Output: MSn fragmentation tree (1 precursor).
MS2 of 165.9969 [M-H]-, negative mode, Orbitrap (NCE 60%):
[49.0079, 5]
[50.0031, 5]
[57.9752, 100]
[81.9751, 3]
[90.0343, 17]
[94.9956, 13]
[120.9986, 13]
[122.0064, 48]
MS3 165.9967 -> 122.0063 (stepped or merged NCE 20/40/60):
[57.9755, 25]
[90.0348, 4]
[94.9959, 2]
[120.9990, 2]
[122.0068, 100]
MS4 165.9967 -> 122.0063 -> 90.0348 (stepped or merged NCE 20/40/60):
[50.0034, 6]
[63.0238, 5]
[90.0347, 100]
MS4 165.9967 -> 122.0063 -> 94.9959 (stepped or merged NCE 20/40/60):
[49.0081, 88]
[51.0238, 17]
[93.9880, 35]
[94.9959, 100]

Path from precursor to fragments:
C7H4NO2S- -(CO2)-> C6H4NS- -(S)-> C6H4N-
C7H4NO2S- -(CO2)-> C6H4NS- -(CHN)-> C5H3S-
- Proposed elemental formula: C7H5NO2S
- Report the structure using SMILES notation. O=C(O)c1cc2ccsc2[nH]1
